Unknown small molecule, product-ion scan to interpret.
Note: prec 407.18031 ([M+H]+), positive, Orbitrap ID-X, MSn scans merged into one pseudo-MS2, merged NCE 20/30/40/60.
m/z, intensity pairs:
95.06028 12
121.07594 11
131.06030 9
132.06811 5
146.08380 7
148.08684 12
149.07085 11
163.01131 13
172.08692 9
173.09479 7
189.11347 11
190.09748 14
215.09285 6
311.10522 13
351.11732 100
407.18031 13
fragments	351.11732 C15H14F3N6O+, 311.10522 C15H12FN6O+, 163.01131 C5H2F3N2O+, 148.08684 C8H10N3+, 95.06028 C5H7N2+
neutral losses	C4H8 (butene) to 351.11732
formula	C19H21F3N6O
rdbe	11
smiles	Cc1cc(C)n(-c2ccc(NC(=O)c3cnn(C(C)(C)C)c3C(F)(F)F)cn2)n1
